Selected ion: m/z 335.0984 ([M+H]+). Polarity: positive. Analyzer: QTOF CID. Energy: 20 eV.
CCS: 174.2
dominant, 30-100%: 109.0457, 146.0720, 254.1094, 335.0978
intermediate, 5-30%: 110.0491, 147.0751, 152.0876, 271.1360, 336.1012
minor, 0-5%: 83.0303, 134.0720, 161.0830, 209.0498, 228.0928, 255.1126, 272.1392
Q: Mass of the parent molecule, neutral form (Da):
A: 334.0900
Q: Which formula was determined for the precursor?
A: C15H16FN4O2S+
Q: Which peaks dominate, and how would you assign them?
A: 109.0457 C7H6F+
Q: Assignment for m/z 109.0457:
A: C7H6F+
Q: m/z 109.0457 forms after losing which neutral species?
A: C8H10N4O2S
Q: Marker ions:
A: 109.0457 = fluorobenzyl
Q: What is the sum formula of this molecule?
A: C15H15FN4O2S
Q: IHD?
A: 10
Q: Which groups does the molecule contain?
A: aniline nitrogen, nitrile, sulfonamide, benzene ring, pyridine, aryl fluoride
Q: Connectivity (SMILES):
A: c1(CS(=O)(=O)NCCNc2ncccc2C#N)cccc(F)c1
